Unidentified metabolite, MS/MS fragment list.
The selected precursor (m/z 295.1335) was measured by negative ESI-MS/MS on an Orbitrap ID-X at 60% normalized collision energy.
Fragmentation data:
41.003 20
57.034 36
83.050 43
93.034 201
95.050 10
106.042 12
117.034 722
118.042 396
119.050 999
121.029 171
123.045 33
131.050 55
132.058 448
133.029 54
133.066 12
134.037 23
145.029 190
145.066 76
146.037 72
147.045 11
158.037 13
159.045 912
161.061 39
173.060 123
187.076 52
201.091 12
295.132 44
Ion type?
[M-H]-
Q: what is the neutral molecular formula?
C19H20O3
Q: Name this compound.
1,7-Bis(4-hydroxyphenyl)hept-1-en-3-one
Deduced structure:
C(CCc1ccc(O)cc1)CC(=O)C=Cc1ccc(O)cc1
